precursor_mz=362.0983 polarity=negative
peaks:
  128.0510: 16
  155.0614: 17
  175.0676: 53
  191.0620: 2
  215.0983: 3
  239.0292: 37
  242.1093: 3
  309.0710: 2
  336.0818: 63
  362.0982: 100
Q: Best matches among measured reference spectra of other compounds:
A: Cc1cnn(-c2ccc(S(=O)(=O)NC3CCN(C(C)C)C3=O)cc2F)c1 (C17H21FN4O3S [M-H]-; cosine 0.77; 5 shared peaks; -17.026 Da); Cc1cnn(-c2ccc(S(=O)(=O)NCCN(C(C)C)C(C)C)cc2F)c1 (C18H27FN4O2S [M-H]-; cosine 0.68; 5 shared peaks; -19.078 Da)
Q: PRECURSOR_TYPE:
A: [M-H]-
Q: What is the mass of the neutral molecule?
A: 363.1053
Q: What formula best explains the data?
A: C17H18FN3O3S
Q: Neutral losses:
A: C2H2 (acetylene) to 336.0818
Q: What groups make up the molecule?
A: sulfonamide; benzene ring; pyrazole; aryl fluoride; alkyne
Q: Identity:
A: 3-fluoro-4-(4-methyl-1H-pyrazol-1-yl)-N-[1-(oxolan-3-yl)prop-2-yn-1-yl]benzene-1-sulfonamide
Q: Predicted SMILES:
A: C#CC(NS(=O)(=O)c1ccc(-n2cc(C)cn2)c(F)c1)C1CCOC1
Q: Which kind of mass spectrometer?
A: Bruker timsTOF Pro 2
Q: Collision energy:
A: 20/40/60 eV combined
Q: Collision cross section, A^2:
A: 186.9
